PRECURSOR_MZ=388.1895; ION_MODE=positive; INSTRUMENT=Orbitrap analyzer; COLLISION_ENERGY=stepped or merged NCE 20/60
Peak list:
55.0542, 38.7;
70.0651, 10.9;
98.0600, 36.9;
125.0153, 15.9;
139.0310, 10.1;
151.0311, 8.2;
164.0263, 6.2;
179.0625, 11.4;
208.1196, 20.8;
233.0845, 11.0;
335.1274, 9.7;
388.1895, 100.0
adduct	[M+H]+
formula	C20H26ClN5O
smiles	Cn1c(C(=O)N2CCCC2)nnc1N1CCC(C)(c2cccc(Cl)c2)CC1
